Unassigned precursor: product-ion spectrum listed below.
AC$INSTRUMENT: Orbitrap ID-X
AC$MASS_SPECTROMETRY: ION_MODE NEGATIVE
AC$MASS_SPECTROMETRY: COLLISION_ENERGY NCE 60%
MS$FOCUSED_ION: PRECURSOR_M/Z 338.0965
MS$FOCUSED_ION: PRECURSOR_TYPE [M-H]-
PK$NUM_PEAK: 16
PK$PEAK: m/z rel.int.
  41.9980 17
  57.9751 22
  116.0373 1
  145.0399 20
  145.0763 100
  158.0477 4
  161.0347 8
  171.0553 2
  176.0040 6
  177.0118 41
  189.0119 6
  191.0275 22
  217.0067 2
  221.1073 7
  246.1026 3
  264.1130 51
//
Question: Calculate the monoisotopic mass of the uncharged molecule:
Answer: 339.1041
Question: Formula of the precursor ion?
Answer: C18H16N3O2S-
Question: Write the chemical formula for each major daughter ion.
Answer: 191.0275 C9H7N2OS-; 177.0118 C8H5N2OS-; 145.0399 C8H5N2O-; 57.9751 CNS-; 41.9980 CNO-
Question: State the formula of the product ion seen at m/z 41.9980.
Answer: CNO-
Question: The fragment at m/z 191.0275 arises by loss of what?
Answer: C9H9NO
Question: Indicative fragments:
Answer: 41.9980 = cyanate
Question: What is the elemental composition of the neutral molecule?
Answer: C18H17N3O2S
Question: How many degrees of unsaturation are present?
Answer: 12
Question: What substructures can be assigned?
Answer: amide; thioether; benzene ring; pyrimidine
Question: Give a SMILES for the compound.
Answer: N(C(=O)CSc1nc(=O)c2ccccc2[nH]1)c1c(C)cccc1C
